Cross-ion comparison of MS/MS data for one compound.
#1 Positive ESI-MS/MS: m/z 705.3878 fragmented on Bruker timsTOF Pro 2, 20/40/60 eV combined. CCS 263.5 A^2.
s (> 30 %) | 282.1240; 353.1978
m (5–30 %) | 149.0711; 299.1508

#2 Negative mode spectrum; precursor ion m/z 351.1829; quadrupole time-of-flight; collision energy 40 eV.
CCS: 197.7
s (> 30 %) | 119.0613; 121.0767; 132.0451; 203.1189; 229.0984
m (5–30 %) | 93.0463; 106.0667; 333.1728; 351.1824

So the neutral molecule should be 352.1903 from 705.3878 as [2M+H]+; 352.1902 from 351.1829 as [M-H]-.
What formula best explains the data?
C20H24N4O2
Key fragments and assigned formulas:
from the [M-H]- precursor, 229.0984 C13H13N2O2-, 203.1189 C12H15N2O-, 132.0451 C8H6NO-, 121.0767 C7H9N2-, 119.0613 C7H7N2-
Propose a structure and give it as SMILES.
Cc1ccc(C(=O)NCC2CC2)cc1NC(=O)c1cnn2c1CCCC2
